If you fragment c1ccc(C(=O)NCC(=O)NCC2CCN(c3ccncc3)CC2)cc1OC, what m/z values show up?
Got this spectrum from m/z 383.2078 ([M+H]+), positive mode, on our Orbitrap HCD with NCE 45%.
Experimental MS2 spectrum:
picco 125.060: 0.06, picco 135.044: 1.00 = C8H7O2+, picco 175.123: 0.08 = C11H15N2+, picco 192.149: 0.11 = C11H18N3+, picco 383.207: 0.07 = C21H27N4O3+
